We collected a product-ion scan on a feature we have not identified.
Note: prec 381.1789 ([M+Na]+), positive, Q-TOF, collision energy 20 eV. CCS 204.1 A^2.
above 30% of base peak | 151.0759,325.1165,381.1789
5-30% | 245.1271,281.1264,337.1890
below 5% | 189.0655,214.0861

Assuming [M+Na]+, what neutral mass results? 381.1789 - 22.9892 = 358.1897 Da.
Of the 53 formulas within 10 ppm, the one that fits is C20H26N2O4 (+1.2 ppm, RDBE 9).
Top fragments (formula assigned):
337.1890 C19H26N2NaO2+, loss of carbon dioxide (CO2)
325.1165 C16H18N2NaO4+, loss of butene (C4H8)
281.1264 C15H18N2NaO2+, loss of C5H8O2
245.1271 C12H18N2NaO2+, loss of C8H8O2
151.0759 C9H11O2+, loss of C11H15N2NaO2
Structural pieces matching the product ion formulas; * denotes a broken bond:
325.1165 *n1nc(C(=O)OCc2ccc(OC)c(OC)c2)cc1C1CC1
245.1271 *COC(=O)c1cc(C2CC2)n(C(C)(C)C)n1
151.0759 *Cc1ccc(OC)c(OC)c1
All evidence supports C20H26N2O4 with the connectivity c1c(COC(=O)c2cc(C3CC3)n(C(C)(C)C)n2)ccc(OC)c1OC.
